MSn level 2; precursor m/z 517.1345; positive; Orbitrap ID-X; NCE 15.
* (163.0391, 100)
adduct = [M+H]+
neutral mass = 516.1268
candidate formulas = C21H26ClF5N2O3S (-0.1 ppm), C20H26F5N2O4PS (+0.2 ppm), C25H24O12 (+0.9 ppm); 285 CHNOPSFCl formulas within 5 ppm
formula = C25H24O12
precursor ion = C25H25O12+
class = Organooxygen compounds / Alcohols and polyols
groups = carboxylic acid; ester; phenol; alcohol; benzene ring
smiles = O=C(C=Cc1ccc(O)c(O)c1)OC1CC(OC(=O)C=Cc2ccc(O)c(O)c2)(C(=O)O)CC(O)C1O
name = Cynarin
